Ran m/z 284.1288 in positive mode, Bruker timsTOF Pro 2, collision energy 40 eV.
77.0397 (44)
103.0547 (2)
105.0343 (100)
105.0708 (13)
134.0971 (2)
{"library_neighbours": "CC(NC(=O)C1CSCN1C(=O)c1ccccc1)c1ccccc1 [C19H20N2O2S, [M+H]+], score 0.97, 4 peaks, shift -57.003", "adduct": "[M+H]+", "candidate_formulas": "C17H17NO3 (+2.4 ppm), C9H21N3O5S (+4.7 ppm), C9H22ClN5OS (-6.5 ppm); 24 CHNOPSFCl formulas within 10 ppm", "formula": "C17H17NO3", "fragments": "105.0708 C8H9+, 105.0343 C7H5O+, 77.0397 C6H5+", "groups": "carboxylic acid, amide, benzene ring", "smiles": "O=C(O)CN(CCc1ccccc1)C(=O)c1ccccc1"}
